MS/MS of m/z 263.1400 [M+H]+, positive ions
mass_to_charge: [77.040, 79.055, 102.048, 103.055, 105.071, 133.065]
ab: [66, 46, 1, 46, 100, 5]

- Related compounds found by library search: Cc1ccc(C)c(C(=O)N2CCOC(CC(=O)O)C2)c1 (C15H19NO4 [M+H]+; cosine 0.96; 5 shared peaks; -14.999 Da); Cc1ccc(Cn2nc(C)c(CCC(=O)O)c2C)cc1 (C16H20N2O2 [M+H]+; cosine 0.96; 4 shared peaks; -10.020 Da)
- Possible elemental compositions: C12H23O4P (-2.6 ppm), C13H23ClO3 (-3.2 ppm), C14H18N2O3 (+3.7 ppm), C12H15FN6 (-5.7 ppm); 13 CHNOPSFCl formulas within 10 ppm
- Formula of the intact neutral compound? C14H18N2O3
- Deduce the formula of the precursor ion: C14H19N2O3+
- Major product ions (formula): 105.071 C8H9+; 103.055 C8H7+; 77.040 C6H5+
- The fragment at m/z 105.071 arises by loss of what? C6H10N2O3
- Molecular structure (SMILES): Cc1cccc(C)c1C(=O)N1CCC(O)(C(N)=O)C1
- Instrument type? Bruker timsTOF Pro 2
- CE: 60 eV
- Collision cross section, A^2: 157.3
